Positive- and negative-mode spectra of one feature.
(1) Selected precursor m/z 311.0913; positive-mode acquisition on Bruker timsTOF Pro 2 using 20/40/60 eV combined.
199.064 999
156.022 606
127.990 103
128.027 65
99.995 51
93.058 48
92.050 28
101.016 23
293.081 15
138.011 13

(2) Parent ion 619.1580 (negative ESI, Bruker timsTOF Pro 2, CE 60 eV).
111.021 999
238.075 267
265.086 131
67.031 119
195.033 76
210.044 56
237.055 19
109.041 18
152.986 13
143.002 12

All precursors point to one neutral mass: 310.0840 from 311.0913 as [M+H]+; 310.0826 from 619.1580 as [2M-H]-.
What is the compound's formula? C13H15ClN4O3
Which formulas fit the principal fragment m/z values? from the [2M-H]- precursor, 265.086 C12H14ClN4O-; 111.021 C4H3N2O2-; 67.031 C3H3N2-
In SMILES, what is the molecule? OC(=O)c1cn(CCNC(=O)c2cc(Cl)cn2CC)cn1
